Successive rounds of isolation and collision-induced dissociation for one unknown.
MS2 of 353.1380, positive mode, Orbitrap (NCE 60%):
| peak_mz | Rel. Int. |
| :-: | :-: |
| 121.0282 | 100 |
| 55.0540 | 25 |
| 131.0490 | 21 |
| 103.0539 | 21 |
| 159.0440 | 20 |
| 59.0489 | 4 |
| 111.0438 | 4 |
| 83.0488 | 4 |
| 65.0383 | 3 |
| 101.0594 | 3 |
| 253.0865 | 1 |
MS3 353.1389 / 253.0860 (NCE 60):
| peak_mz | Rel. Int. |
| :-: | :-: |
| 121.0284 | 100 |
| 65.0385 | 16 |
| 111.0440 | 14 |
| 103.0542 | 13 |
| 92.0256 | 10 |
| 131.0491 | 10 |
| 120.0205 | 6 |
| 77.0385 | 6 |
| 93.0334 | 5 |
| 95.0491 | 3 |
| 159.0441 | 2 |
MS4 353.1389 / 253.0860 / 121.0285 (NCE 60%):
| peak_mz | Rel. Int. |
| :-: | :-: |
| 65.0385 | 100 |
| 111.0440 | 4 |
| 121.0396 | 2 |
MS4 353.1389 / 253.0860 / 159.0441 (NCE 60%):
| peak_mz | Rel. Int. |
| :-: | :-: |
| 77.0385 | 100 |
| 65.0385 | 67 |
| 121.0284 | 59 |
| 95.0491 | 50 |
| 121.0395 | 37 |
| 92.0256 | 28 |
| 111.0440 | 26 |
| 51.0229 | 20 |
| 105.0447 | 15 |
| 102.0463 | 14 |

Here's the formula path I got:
C21H21O5+, minus C5H8O2 gives C16H13O3+, minus C9H8O gives C7H5O2+
C21H21O5+, minus C5H8O2 gives C16H13O3+, minus C6H6O gives C10H7O2+
How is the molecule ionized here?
[M+H]+
Deduce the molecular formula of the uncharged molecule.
C21H20O5
Which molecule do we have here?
5-(4-(4-(Prop-2-yn-1-yloxy)benzoyl)phenoxy)pentanoic acid
Can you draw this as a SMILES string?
C#CCOc1ccc(C(=O)c2ccc(OCCCCC(=O)O)cc2)cc1
